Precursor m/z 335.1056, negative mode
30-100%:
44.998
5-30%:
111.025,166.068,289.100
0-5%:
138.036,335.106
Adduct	[M+HCOO]-
Candidate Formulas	C15H15FN2O3 (+2.5 ppm), C12H20Cl2N4 (+3.1 ppm), C14H20ClFO3 (-3.8 ppm); 18 CHNOPSFCl formulas within 5 ppm
Formula	C15H15FN2O3
Name	1-(6-fluoro-3,4-dihydro-2H-1-benzopyran-4-yl)-3-[(furan-3-yl)methyl]urea
Smiles	O=C(NCc1ccoc1)NC1CCOc2ccc(F)cc21
Instrument	Orbitrap ID-X
Collision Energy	NCE 15/20/60 merged
